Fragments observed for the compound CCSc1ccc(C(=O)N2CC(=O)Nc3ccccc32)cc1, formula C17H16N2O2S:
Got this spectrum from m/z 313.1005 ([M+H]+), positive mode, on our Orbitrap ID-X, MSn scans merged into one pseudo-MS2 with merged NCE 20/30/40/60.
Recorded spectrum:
over 30% at m/z 165.0368 [C9H9OS+] 171.0916 109.0105 [C6H5S+] 65.0384 172.0994.
5 to 30% at m/z 137.0054 [C7H5OS+] 313.1013 [C17H17N2O2S+] 108.0026 [C6H4S+].
